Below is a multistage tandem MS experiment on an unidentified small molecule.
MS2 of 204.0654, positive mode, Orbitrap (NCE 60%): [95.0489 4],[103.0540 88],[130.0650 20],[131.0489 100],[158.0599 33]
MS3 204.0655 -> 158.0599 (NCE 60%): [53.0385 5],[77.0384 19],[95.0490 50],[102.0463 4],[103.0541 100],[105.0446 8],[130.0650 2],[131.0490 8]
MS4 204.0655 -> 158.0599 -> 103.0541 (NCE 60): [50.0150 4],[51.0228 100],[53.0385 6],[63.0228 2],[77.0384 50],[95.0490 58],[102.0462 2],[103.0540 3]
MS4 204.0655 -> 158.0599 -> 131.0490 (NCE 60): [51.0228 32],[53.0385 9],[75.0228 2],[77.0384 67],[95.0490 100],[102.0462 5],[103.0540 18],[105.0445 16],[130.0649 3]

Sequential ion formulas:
C11H10NO3+ -(CH2O2)-> C10H8NO+ -(C2HNO)-> C8H7+
C11H10NO3+ -(CH2O2)-> C10H8NO+ -(CHN)-> C9H7O+
Q: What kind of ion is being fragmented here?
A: [M+H]+
Q: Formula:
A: C11H9NO3
Q: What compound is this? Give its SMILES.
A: O=C(O)Cc1cc2ccccc2c(=O)[nH]1
